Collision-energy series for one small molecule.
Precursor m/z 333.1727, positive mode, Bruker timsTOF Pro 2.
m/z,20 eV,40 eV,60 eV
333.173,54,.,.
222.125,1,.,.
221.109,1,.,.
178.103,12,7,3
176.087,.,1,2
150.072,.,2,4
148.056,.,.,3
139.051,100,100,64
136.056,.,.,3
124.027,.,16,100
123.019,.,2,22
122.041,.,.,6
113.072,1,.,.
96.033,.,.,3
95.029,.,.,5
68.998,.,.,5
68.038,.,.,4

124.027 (C5H4N2O2+) becomes the base peak at high energy, while 139.051 (C6H7N2O2+) holds that role at low energy.
ADDUCT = [M+H]+
FORMULA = C17H21FN4O2
SMILES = COc1c(C(=O)NC2CCCN(c3cccc(F)c3)C2)cnn1C
